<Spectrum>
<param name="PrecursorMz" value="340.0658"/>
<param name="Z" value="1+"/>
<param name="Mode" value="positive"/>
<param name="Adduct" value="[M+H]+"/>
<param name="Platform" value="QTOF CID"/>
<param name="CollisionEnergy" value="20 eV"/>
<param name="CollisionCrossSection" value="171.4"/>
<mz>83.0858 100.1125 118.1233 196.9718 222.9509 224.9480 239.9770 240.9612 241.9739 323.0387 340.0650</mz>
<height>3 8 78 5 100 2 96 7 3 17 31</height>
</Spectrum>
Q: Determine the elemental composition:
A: C14H18BrN3O2
Q: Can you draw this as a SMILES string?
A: CCCC(C)(CO)NC(=O)c1c[nH]c2ncc(Br)cc12
